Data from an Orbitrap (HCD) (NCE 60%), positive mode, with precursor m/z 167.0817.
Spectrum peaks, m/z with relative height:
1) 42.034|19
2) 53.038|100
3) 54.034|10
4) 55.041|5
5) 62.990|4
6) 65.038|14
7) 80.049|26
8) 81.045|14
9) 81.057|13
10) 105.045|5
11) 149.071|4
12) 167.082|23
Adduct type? [M+H]+. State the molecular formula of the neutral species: C8H10N2O2. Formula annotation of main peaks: 149.071 C8H9N2O+, 105.045 C6H5N2+, 81.045 C4H5N2+. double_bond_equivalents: 5. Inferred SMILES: Cn1nc(C(=O)O)cc1C1CC1.
